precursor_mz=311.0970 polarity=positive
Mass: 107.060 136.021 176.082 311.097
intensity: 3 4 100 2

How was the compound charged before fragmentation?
[M+H]+
Which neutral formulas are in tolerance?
C11H9F3N8 (-1.6 ppm), C16H14N4OS (+2.9 ppm), C8H15F5N4OS (+3.4 ppm); 30 CHNOPSFCl formulas within 5 ppm
MolecularFormula:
C16H14N4OS
Formula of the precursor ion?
C16H15N4OS+
Assign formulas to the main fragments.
176.082 C9H10N3O+, 136.021 C7H6NS+
Structure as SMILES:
c1cccc2sc(C(=O)NC3CN(c4ccccn4)C3)nc12
Which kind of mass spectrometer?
Orbitrap ID-X
CE:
30% (normalized)
